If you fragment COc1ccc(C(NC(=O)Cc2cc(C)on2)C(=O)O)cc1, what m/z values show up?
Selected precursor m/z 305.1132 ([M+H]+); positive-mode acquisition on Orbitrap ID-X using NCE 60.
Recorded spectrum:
tall (30-100%): m/z 94.041	109.065	137.060
medium (5-30%): m/z 79.054	95.049	114.055	136.076	165.055
short (0-5%): m/z 81.070	91.054	105.044	124.039
